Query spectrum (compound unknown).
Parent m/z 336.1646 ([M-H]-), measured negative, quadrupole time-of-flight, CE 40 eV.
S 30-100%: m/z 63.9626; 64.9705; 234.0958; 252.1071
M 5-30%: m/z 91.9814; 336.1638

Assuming [M-H]-, what neutral mass results? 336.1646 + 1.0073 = 337.1719 Da.
The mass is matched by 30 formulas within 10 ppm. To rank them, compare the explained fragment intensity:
C18H27NO3S +2.1 ppm, 100%
C12H28N5O2PS +5.2 ppm, 100%
C11H24FN7O2S +6.7 ppm, 100%
C15H28FNO4S -1.3 ppm, 88%
Tied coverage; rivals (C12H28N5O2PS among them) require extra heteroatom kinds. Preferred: C18H27NO3S, +2.1 ppm, RDBE 6.
Here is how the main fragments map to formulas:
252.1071 C13H18NO2S-, loss of C5H8O
234.0958 C13H16NOS-, loss of C5H10O2
91.9814 CH2NO2S-, loss of C17H24O
64.9705 HO2S-, loss of C18H25NO
63.9626 O2S-, loss of C18H26NO
Pretty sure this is C1COCCC1S(=O)(=O)NCC1CCC(c2ccccc2)CC1 - formula checks out as C18H27NO3S.
